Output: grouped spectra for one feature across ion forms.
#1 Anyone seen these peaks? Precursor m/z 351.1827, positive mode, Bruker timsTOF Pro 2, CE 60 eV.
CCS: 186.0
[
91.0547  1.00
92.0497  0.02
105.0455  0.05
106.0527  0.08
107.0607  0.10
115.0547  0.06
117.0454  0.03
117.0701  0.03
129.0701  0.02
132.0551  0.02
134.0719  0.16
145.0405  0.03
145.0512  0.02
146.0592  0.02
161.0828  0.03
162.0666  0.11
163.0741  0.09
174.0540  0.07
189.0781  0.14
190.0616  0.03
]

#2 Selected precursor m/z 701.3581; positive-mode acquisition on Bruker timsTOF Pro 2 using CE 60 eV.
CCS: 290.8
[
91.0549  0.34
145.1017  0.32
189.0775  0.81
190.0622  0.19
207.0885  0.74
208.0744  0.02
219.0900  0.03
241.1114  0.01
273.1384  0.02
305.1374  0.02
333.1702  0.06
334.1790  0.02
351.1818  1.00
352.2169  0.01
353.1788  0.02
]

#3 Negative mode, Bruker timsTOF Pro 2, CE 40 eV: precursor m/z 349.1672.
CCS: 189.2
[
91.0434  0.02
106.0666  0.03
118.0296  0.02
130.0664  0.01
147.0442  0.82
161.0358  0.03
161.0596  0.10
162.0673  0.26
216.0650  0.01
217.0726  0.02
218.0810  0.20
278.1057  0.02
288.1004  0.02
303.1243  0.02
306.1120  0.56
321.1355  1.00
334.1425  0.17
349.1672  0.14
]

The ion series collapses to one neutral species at 350.1754 from 351.1827 as [M+H]+, 350.1754 from 701.3581 as [2M+H]+, 350.1745 from 349.1672 as [M-H]-.
Formula	C20H22N4O2
Fragments	from the [M+H]+ precursor, 189.0781 C9H9N4O+, 162.0666 C8H8N3O+, 134.0719 C7H8N3+, 115.0547 C9H7+, 91.0547 C7H7+
Smiles	Cc1cc(C(=O)NCC2(c3ccccc3)CCC2)c2c(=O)[nH]n(C)c2n1
